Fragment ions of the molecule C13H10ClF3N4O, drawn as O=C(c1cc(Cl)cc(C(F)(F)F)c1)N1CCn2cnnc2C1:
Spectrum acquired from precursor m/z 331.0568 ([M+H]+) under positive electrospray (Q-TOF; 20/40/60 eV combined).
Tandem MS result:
strong (>30%): 331.057 206.983 178.987
medium (5-30%): 188.992
weak (<5%): 311.051 160.997 144.018
